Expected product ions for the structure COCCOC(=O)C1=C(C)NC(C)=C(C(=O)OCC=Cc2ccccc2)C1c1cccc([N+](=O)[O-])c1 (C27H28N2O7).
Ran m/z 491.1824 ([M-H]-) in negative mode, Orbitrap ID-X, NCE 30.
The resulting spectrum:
# LARGE
92.026 [C6H4O-] / 122.024 [C6H4NO2-] / 237.066 [C14H9N2O2-]
# MEDIUM
45.993 [NO2-] / 150.055 [C8H8NO2-] / 208.097 [C11H14NO3-] / 224.071 / 239.082 [C14H11N2O2-] / 251.079 [C12H13NO5-] / 252.087 [C12H14NO5-] / 253.061 [C14H9N2O3-] / 324.160 [C20H22NO3-] / 339.098 [C18H15N2O5-] / 340.154 [C20H22NO4-] / 357.108 [C18H17N2O6-] / 368.150 [C21H22NO5-]
